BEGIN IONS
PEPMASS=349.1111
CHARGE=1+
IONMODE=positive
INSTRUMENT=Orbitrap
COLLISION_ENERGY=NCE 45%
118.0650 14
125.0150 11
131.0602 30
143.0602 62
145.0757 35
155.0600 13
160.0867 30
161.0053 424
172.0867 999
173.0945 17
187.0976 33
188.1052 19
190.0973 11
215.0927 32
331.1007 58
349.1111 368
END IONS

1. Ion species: [M+H]+
2. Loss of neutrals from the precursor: H2O (water) to 331.1007
3. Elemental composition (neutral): C19H16N4OS
4. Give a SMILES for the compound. N(Cc1ccc(-c2cnn(C)c2)nc1)C(=O)c1cc2ccccc2s1
